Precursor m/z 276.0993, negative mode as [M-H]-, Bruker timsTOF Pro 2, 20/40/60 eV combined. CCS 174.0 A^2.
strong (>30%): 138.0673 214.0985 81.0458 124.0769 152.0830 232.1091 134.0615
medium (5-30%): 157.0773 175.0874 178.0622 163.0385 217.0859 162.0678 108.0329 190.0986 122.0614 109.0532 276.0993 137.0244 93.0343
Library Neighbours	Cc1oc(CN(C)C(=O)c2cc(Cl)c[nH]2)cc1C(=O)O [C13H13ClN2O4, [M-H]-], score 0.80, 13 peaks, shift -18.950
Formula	C13H15N3O4
Precursor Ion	C13H14N3O4-
Fragments	214.0985 C12H12N3O-; 138.0673 C6H8N3O-; 81.0458 C4H5N2-
Smiles	Cc1cc(C(=O)N(C)Cc2cc(C(=O)O)c(C)o2)n[nH]1
